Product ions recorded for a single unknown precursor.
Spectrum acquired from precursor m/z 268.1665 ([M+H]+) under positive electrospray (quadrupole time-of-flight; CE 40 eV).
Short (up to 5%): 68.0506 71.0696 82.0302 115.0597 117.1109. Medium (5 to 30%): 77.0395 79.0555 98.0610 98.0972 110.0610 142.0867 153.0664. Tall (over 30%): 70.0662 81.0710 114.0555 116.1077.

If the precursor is [M+H]+, then M = 268.1665 - 1.0073 = 267.1592 Da.
Candidate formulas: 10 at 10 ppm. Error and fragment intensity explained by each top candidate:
C10H22FN3O4 -0.8 ppm, 40%
C11H26NO4P -2.7 ppm, 39%
C13H21N3O3 +3.5 ppm, 79%
C8H22ClN7O +6.7 ppm, 33%
C7H22N7O2P +7.4 ppm, 77%
Equal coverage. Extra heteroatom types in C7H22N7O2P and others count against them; C13H21N3O3 stands (+3.5 ppm, RDBE 5).
Assigned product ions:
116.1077 C6H14NO+, loss of C7H8N2O2
114.0555 C5H8NO2+, loss of C8H14N2O
98.0972 C6H12N+, loss of C7H10N2O3
81.0710 C6H9+, loss of C7H13N3O3
70.0662 C4H8N+, loss of C9H14N2O3; pyrrolinium (proline/pyrrolidine immonium)
Suggested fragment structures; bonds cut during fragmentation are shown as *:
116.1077 *N1CCCC1CCO
98.0972 *CCC1CCCN1*
70.0662 *C1CCCN1*
ID: Cc1cc(CCNC(=O)N2CCCC2CCO)on1  FORMULA: C13H21N3O3
